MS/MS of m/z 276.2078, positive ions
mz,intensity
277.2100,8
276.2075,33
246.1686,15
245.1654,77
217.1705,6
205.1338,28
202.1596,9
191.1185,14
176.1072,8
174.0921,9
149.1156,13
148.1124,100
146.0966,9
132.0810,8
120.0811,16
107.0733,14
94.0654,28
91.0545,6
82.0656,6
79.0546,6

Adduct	[M+H]+
Formula	C16H25N3O
Fragments	245.1654 C15H21N2O+, 205.1338 C12H17N2O+, 191.1185 C11H15N2O+, 148.1124 C10H14N+, 146.0966 C10H12N+, 120.0811 C8H10N+, 107.0733 C7H9N+, 94.0654 C6H8N+
Neutral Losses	CH5N (methylamine) to 245.1654
Smiles	CNC(=O)c1ccc(C2CCCCN2CC2CC2)n1C
Instrument	Bruker timsTOF Pro 2
Collision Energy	stepped 20/40/60 eV
Ccs	165.2
